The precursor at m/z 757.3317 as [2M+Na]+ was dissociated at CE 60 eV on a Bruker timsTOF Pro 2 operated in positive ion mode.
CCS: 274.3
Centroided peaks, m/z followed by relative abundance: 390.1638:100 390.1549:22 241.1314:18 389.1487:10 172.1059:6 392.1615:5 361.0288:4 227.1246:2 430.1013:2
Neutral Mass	367.1718
Formula	C21H25N3OS
Fragments	241.1314 C13H18N2NaO+
Smiles	CC(C)N(CC(=O)NCCc1nc2ccccc2s1)Cc1ccccc1
